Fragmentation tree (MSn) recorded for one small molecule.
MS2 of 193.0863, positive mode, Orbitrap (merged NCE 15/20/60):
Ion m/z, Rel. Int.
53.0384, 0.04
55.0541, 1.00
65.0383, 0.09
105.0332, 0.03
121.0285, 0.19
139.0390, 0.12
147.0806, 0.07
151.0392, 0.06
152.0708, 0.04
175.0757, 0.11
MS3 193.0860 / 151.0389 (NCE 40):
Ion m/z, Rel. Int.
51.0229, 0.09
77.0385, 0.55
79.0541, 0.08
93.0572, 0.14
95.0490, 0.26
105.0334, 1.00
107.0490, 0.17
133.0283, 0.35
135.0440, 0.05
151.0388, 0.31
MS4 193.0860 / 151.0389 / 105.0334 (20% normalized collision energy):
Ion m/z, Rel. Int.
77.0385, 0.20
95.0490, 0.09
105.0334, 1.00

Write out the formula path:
C11H13O3+, minus C3H6 gives C8H7O3+, minus CH2O2 gives C7H5O+
ADDUCT	[M+H]+
FORMULA	C11H12O3
SMILES	O=C(O)c1ccccc1OC1CCC1
NAME	2-cyclobutoxybenzoic acid
